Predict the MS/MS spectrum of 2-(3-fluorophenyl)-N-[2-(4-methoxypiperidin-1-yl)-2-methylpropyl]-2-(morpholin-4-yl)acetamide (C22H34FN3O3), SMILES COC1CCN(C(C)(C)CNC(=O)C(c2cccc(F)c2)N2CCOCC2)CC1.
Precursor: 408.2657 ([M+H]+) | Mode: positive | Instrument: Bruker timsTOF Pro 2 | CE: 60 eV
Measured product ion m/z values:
**major [over 30%]** 194.098 [C11H13FNO+]
**moderate [5 to 30%]** 123.061; 109.045 [C7H6F+]; 103.055; 150.072 [C9H9FN+]
**minor [up to 5%]** 135.049 [C8H6FN+]; 84.081 [C5H10N+]
